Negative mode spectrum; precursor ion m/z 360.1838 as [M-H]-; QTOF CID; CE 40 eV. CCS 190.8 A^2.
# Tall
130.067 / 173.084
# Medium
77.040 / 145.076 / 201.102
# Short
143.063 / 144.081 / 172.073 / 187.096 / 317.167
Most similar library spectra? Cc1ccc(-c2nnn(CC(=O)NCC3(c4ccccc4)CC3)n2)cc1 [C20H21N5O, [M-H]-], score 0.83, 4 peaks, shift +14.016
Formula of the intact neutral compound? C21H23N5O
Compound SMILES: Cc1ccc(Cc2nnn(CC(=O)NC(c3ccccc3)C3CC3)n2)cc1
